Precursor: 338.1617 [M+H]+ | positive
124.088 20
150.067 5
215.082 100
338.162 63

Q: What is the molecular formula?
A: C18H19N5O2
Q: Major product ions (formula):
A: 215.082 C12H11N2O2+, 150.067 C7H8N3O+, 124.088 C6H10N3+
Q: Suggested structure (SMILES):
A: CCc1ccccc1-n1cc(O)c(C(=O)N(C)Cc2cnccn2)n1
Q: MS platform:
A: Bruker timsTOF Pro 2
Q: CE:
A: 20 eV
Q: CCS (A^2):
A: 177.4
